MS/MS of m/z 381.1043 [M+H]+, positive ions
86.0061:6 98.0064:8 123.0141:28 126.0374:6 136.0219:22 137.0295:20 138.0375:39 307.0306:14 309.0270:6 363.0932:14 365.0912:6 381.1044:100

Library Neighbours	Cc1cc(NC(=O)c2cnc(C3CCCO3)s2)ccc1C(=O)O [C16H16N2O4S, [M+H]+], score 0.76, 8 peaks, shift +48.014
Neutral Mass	380.0961
Formula	C18H21ClN2O3S
Fragments	363.0932 C18H20ClN2O2S+, 138.0375 C7H8NS+, 137.0295 C7H7NS+, 136.0219 C7H6NS+, 123.0141 C6H5NS+
Groups	amide; benzene ring; thiazole; aryl chloride
Smiles	CC(C)COc1ccc(NC(=O)c2cnc(C3CCCO3)s2)cc1Cl
Instrument	Bruker timsTOF Pro 2
Collision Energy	20/40/60 eV combined
Ccs	194.9
